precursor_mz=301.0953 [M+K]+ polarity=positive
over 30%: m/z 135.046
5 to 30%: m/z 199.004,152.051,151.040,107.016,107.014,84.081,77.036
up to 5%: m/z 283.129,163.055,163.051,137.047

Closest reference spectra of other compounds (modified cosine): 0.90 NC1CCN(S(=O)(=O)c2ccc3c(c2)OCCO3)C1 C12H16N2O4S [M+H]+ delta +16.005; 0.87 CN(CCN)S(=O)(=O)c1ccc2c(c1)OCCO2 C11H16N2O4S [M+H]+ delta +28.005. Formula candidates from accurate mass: C14H18N2O3 (+1.5 ppm), C9H19ClN6O (+4.8 ppm), C7H15FN8O2 (+7.4 ppm), C14H21ClF2 (+8.2 ppm); 13 CHNOPSFCl formulas within 10 ppm. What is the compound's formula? C14H18N2O3. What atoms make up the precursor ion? C14H18KN2O3+. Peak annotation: 199.004 C9H6KNO2+, 163.051 C8H7N2O2+, 135.046 C8H7O2+. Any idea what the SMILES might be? O=C(c1cc2c(cc1O)CCCC2)N(C)CC(N)=O. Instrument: Bruker timsTOF Pro 2. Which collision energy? 40 eV. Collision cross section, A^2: 169.4.
